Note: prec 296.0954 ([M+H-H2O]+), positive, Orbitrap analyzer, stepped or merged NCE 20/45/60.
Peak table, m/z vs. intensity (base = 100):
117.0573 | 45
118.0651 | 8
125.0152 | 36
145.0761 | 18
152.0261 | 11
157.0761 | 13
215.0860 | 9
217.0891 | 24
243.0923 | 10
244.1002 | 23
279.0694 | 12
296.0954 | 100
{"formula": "C17H16ClN3O", "class": "Diphenylmethanes", "smiles": "NCC(O)(c1ccc(Cl)cc1)c1ccc(-c2cn[nH]c2)cc1"}
